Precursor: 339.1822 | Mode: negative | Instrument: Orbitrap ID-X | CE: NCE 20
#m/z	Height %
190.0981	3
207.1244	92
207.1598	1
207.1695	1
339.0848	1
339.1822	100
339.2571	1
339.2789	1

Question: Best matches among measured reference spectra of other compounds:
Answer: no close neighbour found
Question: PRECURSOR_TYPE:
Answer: [M-H]-
Question: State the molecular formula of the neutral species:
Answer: C19H24N4O2
Question: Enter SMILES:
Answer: Cc1ccc(CC(=O)NC2CCCN(c3nc(C)cc(=O)[nH]3)C2)cc1
